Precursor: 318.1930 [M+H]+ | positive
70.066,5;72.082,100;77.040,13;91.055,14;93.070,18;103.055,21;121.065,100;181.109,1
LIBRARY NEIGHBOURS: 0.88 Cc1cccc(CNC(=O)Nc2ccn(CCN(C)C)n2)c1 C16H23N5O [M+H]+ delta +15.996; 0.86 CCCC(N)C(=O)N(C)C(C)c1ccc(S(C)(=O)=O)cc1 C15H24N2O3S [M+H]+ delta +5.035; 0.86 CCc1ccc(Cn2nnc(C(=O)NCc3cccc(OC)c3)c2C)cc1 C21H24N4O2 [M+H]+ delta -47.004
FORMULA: C16H23N5O2
FRAGMENTS: 121.065 C8H9O+; 103.055 C8H7+; 93.070 C7H9+; 91.055 C7H7+; 72.082 C4H10N+
RDBE: 8
NAME: 3-{1-[2-(dimethylamino)ethyl]-1H-pyrazol-3-yl}-1-[(1S)-1-(3-hydroxyphenyl)ethyl]urea
SMILES: CC(NC(=O)Nc1ccn(CCN(C)C)n1)c1cccc(O)c1
INSTRUMENT: Bruker timsTOF Pro 2
COLLISION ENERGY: 40 eV
CCS: 176.2
